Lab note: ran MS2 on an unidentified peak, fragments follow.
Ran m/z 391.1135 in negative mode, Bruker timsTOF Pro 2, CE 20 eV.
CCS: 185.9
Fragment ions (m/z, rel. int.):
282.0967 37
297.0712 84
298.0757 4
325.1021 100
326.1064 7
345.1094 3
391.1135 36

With [M+HCOO]- as the ion type, we get M = 391.1135 - 44.9982 = 346.1153.
Even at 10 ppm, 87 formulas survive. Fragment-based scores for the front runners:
C16H13F3N6 -0.2 ppm, 100%
C12H18F4N2O5 +0.3 ppm, 100%
C15H20F2N2O3S -2.8 ppm, 100%
C13H14N8O4 +4.3 ppm, 100%
C16H13F3N6 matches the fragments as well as C15H20F2N2O3S; still, the formula is C15H20F2N2O3S (-2.8 ppm, RDBE 6).
Which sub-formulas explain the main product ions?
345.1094 C15H19F2N2O3S-, loss of formic acid from the adduct (CH2O2)
325.1021 C15H18FN2O3S-, loss of CH3FO2
297.0712 C13H14FN2O3S-, loss of C3H7FO2
ID: CS(=O)(=O)CCCNC(=O)NC1(c2ccc(F)cc2F)CCC1  FORMULA: C15H20F2N2O3S
